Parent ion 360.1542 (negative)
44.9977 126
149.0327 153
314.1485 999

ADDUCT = [M+HCOO]-
NEUTRAL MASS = 315.1558
CANDIDATE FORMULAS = C15H20F3N3O (+0.5 ppm), C17H24ClF2N (-1.7 ppm), C12H21F4N3O2 (-3.1 ppm), C12H27ClFN3OS (+4.0 ppm), C11H27FN3O2PS (+4.6 ppm); 16 CHNOPSFCl formulas within 5 ppm
FORMULA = C15H20F3N3O
NEUTRAL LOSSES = CH2O2 (formic acid from the adduct) to 314.1485
SMILES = CC(NC(=O)c1cc(C(F)(F)F)nn1C)C1CC2CCC1C2
INSTRUMENT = Orbitrap ID-X
COLLISION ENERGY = 20% (normalized)
